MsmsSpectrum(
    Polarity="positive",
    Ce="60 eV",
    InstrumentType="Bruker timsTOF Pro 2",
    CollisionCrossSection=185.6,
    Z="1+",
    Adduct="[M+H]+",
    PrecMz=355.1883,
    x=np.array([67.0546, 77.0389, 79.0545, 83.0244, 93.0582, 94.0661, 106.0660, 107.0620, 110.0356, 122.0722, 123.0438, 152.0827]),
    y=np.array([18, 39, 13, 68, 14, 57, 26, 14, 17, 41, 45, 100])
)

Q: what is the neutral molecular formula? C18H22N6O2. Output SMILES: o1cc(-c2noc(C3CCc4nnn(C5CCC5)c4C3)n2)nc1CCC.
